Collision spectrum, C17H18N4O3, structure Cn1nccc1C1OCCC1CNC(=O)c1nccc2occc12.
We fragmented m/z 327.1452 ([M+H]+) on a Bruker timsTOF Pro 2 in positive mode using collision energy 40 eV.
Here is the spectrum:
mz = { 83.050, 95.061, 118.029, 123.092, 134.084, 135.092, 136.040, 146.024, 147.092, 153.103, 165.103, 175.051 };
rel_int = { 3, 4, 100, 5, 4, 7, 6, 66, 4, 21, 15, 29 };
ann = ["C5H7O+", "C5H7N2+", "C7H4NO+", "C7H11N2+", "C8H10N2+", "C8H11N2+", "", "C8H4NO2+", "C9H11N2+", "C8H13N2O+", "C9H13N2O+", "C9H7N2O2+"]
Ion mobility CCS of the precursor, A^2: 173.5
